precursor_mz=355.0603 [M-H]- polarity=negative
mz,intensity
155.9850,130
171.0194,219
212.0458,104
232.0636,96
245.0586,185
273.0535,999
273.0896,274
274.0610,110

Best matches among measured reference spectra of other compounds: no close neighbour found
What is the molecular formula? C17H13ClN4O3
Identify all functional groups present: amide, nitro, benzene ring, pyrazole, aryl chloride
Give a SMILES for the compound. N(C(=O)c1cc([N+](=O)[O-])ccc1Cl)c1cc(C)nn1-c1ccccc1
Which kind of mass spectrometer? Orbitrap ID-X
Collision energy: NCE 60
